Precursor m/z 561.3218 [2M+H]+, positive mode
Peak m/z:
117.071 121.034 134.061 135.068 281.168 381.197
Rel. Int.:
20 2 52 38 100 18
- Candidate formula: C18H20N2O
- Annotated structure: CNc1cccc(C(=O)N2CCC(c3ccccc3)C2)c1
- MS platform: Bruker timsTOF Pro 2
- CE: stepped 20/40/60 eV
- Collision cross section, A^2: 239.2
